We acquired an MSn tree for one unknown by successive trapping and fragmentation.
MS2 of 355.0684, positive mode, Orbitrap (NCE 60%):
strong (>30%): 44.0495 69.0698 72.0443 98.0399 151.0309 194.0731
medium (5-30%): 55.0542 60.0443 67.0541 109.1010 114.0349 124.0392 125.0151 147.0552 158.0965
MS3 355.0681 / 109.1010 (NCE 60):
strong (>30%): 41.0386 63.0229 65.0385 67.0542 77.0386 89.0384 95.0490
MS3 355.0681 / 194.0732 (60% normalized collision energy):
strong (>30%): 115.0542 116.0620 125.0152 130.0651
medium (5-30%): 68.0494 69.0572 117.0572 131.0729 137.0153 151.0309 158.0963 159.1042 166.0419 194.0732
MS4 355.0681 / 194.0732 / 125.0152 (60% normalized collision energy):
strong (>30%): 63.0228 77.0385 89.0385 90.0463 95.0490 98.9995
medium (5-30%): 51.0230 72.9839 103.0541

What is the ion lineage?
C16H17ClFN2O2S+, minus C5H4FNO2S gives C11H13ClN+, minus C4H7N gives C7H6Cl+
Adduct	[M+H]+
Formula	C16H16ClFN2O2S
Smiles	O=S(=O)(c1cncc(F)c1)N1CCCC1Cc1ccccc1Cl
